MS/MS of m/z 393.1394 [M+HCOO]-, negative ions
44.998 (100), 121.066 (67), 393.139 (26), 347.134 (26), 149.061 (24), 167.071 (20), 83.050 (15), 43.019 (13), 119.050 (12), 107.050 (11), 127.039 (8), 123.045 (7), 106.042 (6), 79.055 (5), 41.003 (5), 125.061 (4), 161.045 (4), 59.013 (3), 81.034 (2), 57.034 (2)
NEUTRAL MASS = 348.1420
FORMULA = C15H24O9
PRECURSOR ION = C16H25O11-
RDBE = 4
CLASS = Prenol lipids
NP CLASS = Terpenoids; Monoterpenoids
NAME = Ajugol
SMILES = CC1(O)CC(O)C2C=COC(OC3OC(CO)C(O)C(O)C3O)C21
REPORTED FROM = Rehmannia glutinosa, Verbascum thapsus and others
INSTRUMENT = Orbitrap ID-X, MSn scans merged into one pseudo-MS2
COLLISION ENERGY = stepped or merged NCE 20/30/40/60
